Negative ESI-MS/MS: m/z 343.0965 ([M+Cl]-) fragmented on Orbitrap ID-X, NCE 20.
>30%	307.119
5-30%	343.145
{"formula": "C17H16N4O2", "fragments": "307.119 C17H15N4O2-", "neutral_losses": "ClH (hydrogen chloride) to 307.119", "smiles": "OC(CNc1ncnc2ncccc12)c1ccc2c(c1)CCO2"}
